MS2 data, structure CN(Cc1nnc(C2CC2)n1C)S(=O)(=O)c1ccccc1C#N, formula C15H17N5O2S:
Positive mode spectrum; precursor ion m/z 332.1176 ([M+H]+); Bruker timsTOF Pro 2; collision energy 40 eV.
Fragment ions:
- 68.0494(3)
- 81.0452(3) C4H5N2+
- 82.0652(9)
- 95.0607(4)
- 96.0683(3)
- 102.0339(8) C7H4N+
- 108.0559(3) C5H6N3+
- 122.0715(20) C6H8N3+
- 124.0872(8) C6H10N3+
- 130.0406(5) C7H4N3+
- 134.0714(3) C7H8N3+
- 135.0796(6)
- 136.0874(100) C7H10N3+
- 151.0982(24) C7H11N4+
- 165.1138(9) C8H13N4+
- 165.9963(13) C7H4NO2S+
- 209.0382(6) C9H9N2O2S+
Ion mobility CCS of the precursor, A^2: 169.6
